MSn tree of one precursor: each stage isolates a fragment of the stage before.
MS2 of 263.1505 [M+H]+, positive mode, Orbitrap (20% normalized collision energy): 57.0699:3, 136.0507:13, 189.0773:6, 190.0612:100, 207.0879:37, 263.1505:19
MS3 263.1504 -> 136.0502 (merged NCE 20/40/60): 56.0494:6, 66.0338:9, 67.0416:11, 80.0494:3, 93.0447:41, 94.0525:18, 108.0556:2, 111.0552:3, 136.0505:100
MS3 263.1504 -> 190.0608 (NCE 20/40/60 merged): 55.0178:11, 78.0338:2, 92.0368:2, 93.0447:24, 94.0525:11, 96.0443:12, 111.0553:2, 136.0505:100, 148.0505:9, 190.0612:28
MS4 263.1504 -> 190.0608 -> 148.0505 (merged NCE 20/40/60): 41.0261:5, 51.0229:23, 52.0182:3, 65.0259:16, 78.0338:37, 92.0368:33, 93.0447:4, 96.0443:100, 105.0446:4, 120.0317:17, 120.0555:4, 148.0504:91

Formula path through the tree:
C13H19N4O2+ -(C7H13NO)-> C6H6N3O+
C13H19N4O2+ -(C4H11N)-> C9H8N3O2+ -(C2H2O)-> C7H6N3O+
{"formula": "C13H18N4O2", "smiles": "CC(C)(C)NC(=O)CCn1nc2ccccn2c1=O"}
